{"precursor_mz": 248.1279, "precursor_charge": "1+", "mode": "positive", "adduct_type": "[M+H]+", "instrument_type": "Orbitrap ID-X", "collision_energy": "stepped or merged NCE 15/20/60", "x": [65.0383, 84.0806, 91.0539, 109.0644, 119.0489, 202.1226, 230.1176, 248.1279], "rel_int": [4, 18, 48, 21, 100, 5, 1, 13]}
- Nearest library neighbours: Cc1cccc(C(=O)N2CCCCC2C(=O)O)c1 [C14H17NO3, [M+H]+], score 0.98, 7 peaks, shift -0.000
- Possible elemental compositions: C12H19F2NS (0.0 ppm), C14H17NO3 (-0.9 ppm), C8H18N5O2P (+3.3 ppm); 6 CHNOPSFCl formulas within 5 ppm
- Elemental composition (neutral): C14H17NO3
- Notable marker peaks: 84.0806 = tetrahydropyridinium (piperidine type)
- Library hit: 1-(4-METHYLBENZOYL)PIPERIDINE-2-CARBOXYLIC ACID
- Please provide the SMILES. Cc1ccc(C(=O)N2CCCCC2C(=O)O)cc1
